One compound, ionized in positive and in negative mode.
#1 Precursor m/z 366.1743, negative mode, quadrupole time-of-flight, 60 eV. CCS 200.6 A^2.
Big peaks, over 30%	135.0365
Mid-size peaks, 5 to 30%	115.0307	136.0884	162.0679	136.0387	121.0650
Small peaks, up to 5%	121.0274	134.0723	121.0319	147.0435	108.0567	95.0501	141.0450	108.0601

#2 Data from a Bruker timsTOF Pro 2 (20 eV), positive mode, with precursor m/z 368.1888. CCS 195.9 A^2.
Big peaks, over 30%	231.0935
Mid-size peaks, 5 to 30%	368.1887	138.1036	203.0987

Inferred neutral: 367.1816 from 366.1743 as [M-H]-; 367.1815 from 368.1888 as [M+H]+
{"formula": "C20H22FN5O", "fragments": "from the [M+H]+ precursor, 231.0935 C13H12FN2O+, 203.0987 C12H12FN2+", "smiles": "c1(C#N)ccc(N2CCC(C(=O)Nc3cc(C4CC4C)n[nH]3)CC2)c(F)c1", "name": "1-(4-cyano-2-fluorophenyl)-N-[3-(2-methylcyclopropyl)-1H-pyrazol-5-yl]piperidine-4-carboxamide"}
